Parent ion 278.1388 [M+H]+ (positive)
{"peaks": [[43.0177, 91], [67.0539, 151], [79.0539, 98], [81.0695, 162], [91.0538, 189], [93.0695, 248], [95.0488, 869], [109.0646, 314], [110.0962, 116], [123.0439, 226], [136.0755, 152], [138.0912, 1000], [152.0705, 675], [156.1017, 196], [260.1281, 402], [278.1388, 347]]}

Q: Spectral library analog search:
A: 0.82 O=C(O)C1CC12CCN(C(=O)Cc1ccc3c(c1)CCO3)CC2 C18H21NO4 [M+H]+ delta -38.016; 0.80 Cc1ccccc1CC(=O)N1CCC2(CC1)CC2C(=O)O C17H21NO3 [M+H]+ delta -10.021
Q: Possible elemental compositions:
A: C15H19NO4 (+0.4 ppm), C8H19N7O2S (-2.1 ppm), C12H20FNO5 (-3.7 ppm), C8H16F5N5 (-3.8 ppm); 8 CHNOPSFCl formulas within 5 ppm
Q: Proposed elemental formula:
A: C15H19NO4
Q: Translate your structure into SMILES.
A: C1CC2(CCN1C(=O)Cc1ccc(C)o1)CC2C(=O)O
Q: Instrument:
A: Orbitrap ID-X
Q: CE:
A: merged NCE 20/30/60
